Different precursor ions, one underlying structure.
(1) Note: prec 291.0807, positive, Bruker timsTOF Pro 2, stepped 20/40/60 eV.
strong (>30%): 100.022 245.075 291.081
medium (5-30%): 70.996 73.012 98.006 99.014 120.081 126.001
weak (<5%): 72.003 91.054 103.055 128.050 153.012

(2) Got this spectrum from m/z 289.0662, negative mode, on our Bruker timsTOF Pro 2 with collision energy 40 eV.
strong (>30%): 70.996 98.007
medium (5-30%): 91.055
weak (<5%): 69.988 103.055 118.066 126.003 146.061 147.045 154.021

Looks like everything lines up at 290.0734 from 291.0807 as [M+H]+; 290.0735 from 289.0662 as [M-H]- neutral.
- Assigned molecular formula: C14H14N2O3S
- Main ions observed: from the [M-H]- precursor, 146.061 C9H8NO-, 98.007 C4H4NS-, 91.055 C7H7-
- Output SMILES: Cc1ncsc1C(=O)NC(Cc1ccccc1)C(=O)O
